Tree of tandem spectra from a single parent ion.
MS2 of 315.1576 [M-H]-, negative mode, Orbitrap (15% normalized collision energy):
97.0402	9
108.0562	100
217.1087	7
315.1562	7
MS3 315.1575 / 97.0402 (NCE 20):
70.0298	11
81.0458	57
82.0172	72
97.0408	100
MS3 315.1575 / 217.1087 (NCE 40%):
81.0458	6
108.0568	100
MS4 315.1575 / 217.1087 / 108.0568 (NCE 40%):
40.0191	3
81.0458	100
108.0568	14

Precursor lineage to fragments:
C15H19N6O2-, minus C11H14N4O gives C4H5N2O-
C15H19N6O2-, minus C4H6N2O gives C11H13N4O-, minus C6H7NO gives C5H6N3-
formula	C15H20N6O2
smiles	Cc1ncc(NC(=O)NC2CCCC2Oc2cnn(C)c2)cn1
name	rac-3-[(1R,2S)-2-[(1-methyl-1H-pyrazol-4-yl)oxy]cyclopentyl]-1-(2-methylpyrimidin-5-yl)urea
